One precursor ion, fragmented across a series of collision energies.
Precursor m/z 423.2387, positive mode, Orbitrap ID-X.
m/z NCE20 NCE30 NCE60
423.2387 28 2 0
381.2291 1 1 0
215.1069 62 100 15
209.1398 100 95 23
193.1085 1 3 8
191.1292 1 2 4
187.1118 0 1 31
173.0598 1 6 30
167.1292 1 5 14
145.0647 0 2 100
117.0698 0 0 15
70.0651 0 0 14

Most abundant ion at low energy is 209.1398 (C10H17N4O+); at high energy it is 145.0647 (C10H9O+).
In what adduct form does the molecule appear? [M+H]+. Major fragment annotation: 215.1069 C14H15O2+; 209.1398 C10H17N4O+; 187.1118 C13H15O+; 173.0598 C11H9O2+; 167.1292 C8H15N4+; 145.0647 C10H9O+; 117.0698 C9H9+; 70.0651 C4H8N+. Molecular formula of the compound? C24H30N4O3. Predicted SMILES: CC(=O)Nc1cn[nH]c1C1CCCN(C(=O)Cc2coc3cc(C)c(C(C)C)cc23)C1.
